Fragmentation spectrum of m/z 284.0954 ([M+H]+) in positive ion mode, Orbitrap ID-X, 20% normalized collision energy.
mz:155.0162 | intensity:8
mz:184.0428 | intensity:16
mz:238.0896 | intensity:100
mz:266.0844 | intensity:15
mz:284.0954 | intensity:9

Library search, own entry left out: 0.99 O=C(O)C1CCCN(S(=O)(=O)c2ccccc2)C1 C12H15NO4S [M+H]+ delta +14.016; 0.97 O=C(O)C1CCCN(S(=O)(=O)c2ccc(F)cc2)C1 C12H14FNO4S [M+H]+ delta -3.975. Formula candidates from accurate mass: C13H17NO4S (+1.0 ppm), C12H15FN3O2P (-1.7 ppm), C10H18FNO5S (-3.0 ppm), C10H15F2NO6 (+4.9 ppm); 15 CHNOPSFCl formulas within 5 ppm. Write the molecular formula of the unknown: C13H17NO4S. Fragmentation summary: 266.0844 C13H16NO3S+, 238.0896 C12H16NO2S+, 184.0428 C8H10NO2S+. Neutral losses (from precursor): H2O (water) to 266.0844, CH2O2 (formic acid (or H2O + CO)) to 238.0896. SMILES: Cc1ccc(S(=O)(=O)N2CCCC(C(=O)O)C2)cc1.
